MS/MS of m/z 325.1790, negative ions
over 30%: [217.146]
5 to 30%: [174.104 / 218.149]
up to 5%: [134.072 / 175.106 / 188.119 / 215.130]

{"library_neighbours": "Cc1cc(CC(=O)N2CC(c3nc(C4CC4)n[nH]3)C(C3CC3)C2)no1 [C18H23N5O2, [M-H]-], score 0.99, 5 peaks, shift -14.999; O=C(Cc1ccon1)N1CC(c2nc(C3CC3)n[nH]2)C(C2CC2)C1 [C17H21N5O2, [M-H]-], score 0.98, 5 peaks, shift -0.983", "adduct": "[M-H]-", "candidate_formulas": "C17H22N6O (+2.4 ppm), C15H32FO2PS (+5.6 ppm), C12H22F4N6 (+6.3 ppm), C15H32Cl2N2O (-8.9 ppm), C11H27ClN6O3 (+9.1 ppm); 33 CHNOPSFCl formulas within 10 ppm", "formula": "C17H22N6O", "precursor_ion": "C17H21N6O-", "fragments": "217.146 C12H17N4-, 174.104 C10H12N3-", "smiles": "O=C(Cn1ccnc1)N1CC(c2nc(C3CC3)n[nH]2)C(C2CC2)C1", "instrument": "Bruker timsTOF Pro 2", "collision_energy": "40 eV", "ccs": "187.0"}
